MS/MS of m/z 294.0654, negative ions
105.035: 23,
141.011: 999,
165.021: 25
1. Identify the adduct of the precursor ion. [M-H]-
2. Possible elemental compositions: C13H14ClN3O3 (+1.0 ppm), C19H9N3O (-6.4 ppm), C6H16F3N5OS2 (-7.3 ppm); 43 CHNOPSFCl formulas within 10 ppm
3. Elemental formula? C13H14ClN3O3
4. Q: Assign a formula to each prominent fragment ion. 141.011 C7H6ClO-
5. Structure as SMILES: CCc1nonc1NC(=O)COc1ccc(Cl)c(C)c1
6. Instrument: Bruker timsTOF Pro 2
7. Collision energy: 40 eV
8. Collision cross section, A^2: 167.1
